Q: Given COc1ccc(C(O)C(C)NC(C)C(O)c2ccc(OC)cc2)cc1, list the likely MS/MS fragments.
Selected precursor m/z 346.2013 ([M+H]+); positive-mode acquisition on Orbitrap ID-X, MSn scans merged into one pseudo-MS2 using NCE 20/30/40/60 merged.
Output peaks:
intense (over 30%): 78.046 91.054 121.065 161.096 310.180. moderate (5 to 30%): 65.039 103.054 146.073 147.080 149.096 164.107 188.107.
